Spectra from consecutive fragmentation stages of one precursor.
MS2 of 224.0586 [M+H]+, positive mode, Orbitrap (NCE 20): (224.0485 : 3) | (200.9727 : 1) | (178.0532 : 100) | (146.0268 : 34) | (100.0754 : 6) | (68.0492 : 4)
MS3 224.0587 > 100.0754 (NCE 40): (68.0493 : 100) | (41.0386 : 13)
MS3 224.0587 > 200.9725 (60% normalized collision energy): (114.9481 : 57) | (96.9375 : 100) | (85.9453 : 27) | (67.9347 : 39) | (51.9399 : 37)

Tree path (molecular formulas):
C7H14NO5S+ -(C2H4O4S)-> C5H10NO+
C7H14NO5S+ -(CH11)-> C6H3NO5S+
Which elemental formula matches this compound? C7H13NO5S. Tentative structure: COC1CC(C(=O)O)N(S(C)(=O)=O)C1.
